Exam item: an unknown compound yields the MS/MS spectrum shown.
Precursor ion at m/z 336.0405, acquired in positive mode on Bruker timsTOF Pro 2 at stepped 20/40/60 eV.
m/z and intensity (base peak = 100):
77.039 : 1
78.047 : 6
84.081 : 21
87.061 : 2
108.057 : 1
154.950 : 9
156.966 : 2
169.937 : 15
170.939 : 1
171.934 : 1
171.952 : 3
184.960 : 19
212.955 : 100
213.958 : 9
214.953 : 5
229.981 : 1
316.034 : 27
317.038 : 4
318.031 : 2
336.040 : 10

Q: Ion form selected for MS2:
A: [M+H]+
Q: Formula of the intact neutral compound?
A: C13H16BrF2NO2
Q: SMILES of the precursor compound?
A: COc1ccc(Br)c(C(=O)NCCCC(C)(F)F)c1
